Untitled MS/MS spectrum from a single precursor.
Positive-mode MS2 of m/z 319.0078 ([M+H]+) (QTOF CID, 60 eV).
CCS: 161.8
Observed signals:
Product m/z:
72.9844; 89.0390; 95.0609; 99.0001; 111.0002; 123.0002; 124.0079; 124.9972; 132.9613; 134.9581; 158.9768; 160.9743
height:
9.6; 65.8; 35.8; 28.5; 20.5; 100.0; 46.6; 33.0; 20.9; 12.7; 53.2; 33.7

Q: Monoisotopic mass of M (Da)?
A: 317.9997
Q: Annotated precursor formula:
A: C12H13Cl2N2O2S+
Q: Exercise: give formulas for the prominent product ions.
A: 158.9768 C7H5Cl2+, 123.0002 C7H4Cl+, 89.0390 C7H5+
Q: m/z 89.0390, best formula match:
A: C7H5+
Q: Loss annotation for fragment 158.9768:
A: C5H8N2O2S
Q: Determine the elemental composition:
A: C12H12Cl2N2O2S
Q: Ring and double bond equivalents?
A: 7
Q: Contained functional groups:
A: benzene ring, imidazole, aryl chloride
Q: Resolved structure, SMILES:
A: CCc1nccn1S(=O)(=O)c1ccc(Cl)c(C)c1Cl
